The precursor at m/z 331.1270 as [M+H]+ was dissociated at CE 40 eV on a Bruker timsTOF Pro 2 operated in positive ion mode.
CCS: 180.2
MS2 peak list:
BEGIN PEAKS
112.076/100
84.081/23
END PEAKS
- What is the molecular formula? C15H17F3N2O3
- Molecular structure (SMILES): CN1C(=O)CCCC1C(=O)Nc1cccc(OCC(F)(F)F)c1
